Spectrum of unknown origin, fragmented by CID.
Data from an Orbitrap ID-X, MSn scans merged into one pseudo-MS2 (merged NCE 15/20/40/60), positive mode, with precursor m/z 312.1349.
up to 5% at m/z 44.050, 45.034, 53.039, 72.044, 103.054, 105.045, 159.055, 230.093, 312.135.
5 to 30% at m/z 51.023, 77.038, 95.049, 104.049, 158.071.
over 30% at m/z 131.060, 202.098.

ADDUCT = [M+H]+
FORMULA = C17H17N3O3
SMILES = O=C(Cc1[nH]nc2ccccc12)N1CCOCC1c1ccco1
